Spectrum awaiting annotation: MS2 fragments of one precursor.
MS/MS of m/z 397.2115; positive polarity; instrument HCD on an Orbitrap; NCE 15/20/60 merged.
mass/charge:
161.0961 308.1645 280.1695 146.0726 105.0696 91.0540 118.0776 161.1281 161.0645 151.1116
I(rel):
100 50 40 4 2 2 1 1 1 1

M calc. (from [M+H]+): 397.2115 - 1.0073 = 396.2042 Da
A 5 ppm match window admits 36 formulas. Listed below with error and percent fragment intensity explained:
C18H29ClN6O2 +0.4 ppm, 100%
C17H29N6O3P +0.9 ppm, 100%
C23H28N2O4 -1.7 ppm, 100%
C16H25FN8O3 +2.2 ppm, 100%
Coverage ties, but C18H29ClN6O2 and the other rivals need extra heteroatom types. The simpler C23H28N2O4 is right (-1.7 ppm; RDBE 11).
Given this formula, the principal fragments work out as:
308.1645 C20H22NO2+, loss of C3H7NO2
280.1695 C19H22NO+, loss of C4H7NO3
161.0961 C11H13O+, loss of C12H16N2O3
146.0726 C10H10O+, loss of C13H19N2O3
Formula C23H28N2O4 - structure COC(=O)CNC(=O)C(Cc1ccccc1)NC(=O)c1ccc(C(C)(C)C)cc1.
Without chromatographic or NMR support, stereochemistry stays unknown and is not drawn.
